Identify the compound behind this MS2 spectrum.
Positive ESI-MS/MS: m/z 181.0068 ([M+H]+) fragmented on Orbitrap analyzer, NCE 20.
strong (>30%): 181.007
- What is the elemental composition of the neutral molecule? C7H4N2O2S
- Give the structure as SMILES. O=C(O)c1ccnc2ncsc12
